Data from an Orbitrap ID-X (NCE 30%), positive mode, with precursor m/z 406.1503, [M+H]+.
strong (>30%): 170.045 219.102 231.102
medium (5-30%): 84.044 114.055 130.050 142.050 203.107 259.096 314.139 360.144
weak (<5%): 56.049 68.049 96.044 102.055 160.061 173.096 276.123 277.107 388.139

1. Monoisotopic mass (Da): 405.1424
2. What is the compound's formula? C20H23NO8
3. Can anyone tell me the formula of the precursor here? C20H24NO8+
4. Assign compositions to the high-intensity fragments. 360.144 C19H22NO6+, 259.096 C15H15O4+, 231.102 C14H15O3+, 219.102 C13H15O3+, 203.107 C13H15O2+, 170.045 C7H8NO4+, 114.055 C5H8NO2+, 84.044 C4H6NO+
5. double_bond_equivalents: 10
6. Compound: EiM07-16914
7. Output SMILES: CCCc1cc(=O)oc2c(C)c(OCC(=O)NC(CCC(=O)O)C(=O)O)ccc12
